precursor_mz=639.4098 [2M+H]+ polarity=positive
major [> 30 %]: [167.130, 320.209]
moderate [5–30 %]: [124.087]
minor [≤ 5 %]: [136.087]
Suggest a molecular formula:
C16H25N5O2
SMILES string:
CN(Cc1nnc(C2CC2)n1C)C(=O)C12CNCC1CCOC2
Which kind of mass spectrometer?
Bruker timsTOF Pro 2
Which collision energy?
stepped 20/40/60 eV
Collision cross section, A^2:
246.8
